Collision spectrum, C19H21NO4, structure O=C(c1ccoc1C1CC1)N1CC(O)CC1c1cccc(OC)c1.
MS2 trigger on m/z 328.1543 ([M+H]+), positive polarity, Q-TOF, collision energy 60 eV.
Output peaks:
77.039 → 100, 79.055 → 63, 107.049 → 47, 135.044 → 11, 144.058 → 10, 127.055 → 7, 109.029 → 6, 115.055 → 6, 116.062 → 6, 91.054 → 6, 128.062 → 4, 103.055 → 2, 131.050 → 2
Collision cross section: 177.6
